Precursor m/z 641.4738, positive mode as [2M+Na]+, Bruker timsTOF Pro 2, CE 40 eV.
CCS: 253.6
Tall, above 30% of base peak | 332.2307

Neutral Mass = 309.2416
Formula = C17H31N3O2
Fragments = 332.2307 C17H31N3NaO2+
